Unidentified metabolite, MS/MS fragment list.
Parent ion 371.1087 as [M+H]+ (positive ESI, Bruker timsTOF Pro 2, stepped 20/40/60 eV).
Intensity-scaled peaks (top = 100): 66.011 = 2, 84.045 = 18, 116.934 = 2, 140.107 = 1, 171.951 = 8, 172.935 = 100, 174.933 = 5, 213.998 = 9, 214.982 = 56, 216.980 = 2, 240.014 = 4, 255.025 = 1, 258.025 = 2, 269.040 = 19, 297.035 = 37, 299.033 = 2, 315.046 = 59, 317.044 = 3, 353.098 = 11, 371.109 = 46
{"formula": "C15H23BrN4O2", "smiles": "C(=O)(NC1CCN(C(C)(C)C)C1=O)c1nn(C(C)C)cc1Br"}
